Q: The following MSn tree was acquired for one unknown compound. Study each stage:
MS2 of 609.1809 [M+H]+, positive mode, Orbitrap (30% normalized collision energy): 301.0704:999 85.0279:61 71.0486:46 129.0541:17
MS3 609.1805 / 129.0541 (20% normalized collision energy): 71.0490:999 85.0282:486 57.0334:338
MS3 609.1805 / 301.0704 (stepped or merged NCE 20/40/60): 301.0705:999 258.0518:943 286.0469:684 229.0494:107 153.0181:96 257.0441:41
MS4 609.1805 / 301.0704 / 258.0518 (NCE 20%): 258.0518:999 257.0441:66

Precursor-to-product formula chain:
C28H33O15+, minus C22H24O12 gives C6H9O3+
C28H33O15+, minus C12H20O9 gives C16H13O6+, minus C2H3O gives C14H10O5+
Molecular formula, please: C28H32O15. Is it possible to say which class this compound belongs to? Flavonoid glycosides. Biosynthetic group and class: Shikimates and Phenylpropanoids > Flavonoids > Flavones. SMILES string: C1(O)C(OCC2OC(Oc3cc(O)c4c(=O)cc(-c5ccc(OC)c(O)c5)oc4c3)C(O)C(O)C2O)OC(C)C(O)C1O. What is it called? diosmin. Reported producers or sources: Citrus reticulata, Citrus deliciosa, among others.
